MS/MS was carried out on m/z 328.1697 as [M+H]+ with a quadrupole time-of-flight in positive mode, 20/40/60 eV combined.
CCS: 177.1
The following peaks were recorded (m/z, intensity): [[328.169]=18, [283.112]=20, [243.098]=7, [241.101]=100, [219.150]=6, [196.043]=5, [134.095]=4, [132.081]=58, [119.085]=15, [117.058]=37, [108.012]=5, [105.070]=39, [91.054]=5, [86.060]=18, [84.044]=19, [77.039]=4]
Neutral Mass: 327.1617
Precursor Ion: C15H26N3O3S+
Fragments: 241.101 C11H17N2O2S+; 132.081 C9H10N+; 105.070 C8H9+
Neutral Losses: C4H9NO (morpholine) to 241.101
Diagnostic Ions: 91.054 = benzyl/tropylium; 77.039 = phenyl
Formula: C15H25N3O3S
Rdbe: 5
Groups: tertiary amine, sulfonamide, benzene ring, morpholine
Smiles: C1CN(S(=O)(=O)NCC(c2ccc(C)cc2)N(C)C)CCO1
